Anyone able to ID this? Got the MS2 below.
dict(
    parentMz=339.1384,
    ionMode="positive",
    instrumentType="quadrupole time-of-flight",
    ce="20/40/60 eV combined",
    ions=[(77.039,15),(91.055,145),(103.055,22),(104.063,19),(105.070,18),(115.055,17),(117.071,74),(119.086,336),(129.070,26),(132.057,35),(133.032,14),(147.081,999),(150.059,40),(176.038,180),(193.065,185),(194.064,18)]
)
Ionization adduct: [M+H]+
Suggest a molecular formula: C16H22N2O4S
What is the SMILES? Cc1cccc2c1OCCC2NC(=O)N1CCC(S(C)(=O)=O)C1
